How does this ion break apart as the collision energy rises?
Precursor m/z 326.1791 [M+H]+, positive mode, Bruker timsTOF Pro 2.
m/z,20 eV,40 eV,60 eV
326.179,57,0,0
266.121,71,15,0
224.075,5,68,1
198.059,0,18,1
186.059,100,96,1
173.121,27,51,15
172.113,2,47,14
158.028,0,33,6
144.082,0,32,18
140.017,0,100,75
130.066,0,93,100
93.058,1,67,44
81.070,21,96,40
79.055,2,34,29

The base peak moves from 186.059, C8H12NO2S+, at the lowest energy to 130.066, C9H8N+, at the highest.
1. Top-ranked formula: C17H27NO3S
2. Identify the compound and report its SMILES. CCS(=O)(=O)c1ccc(NC2CCC(OC(C)C)CC2)cc1
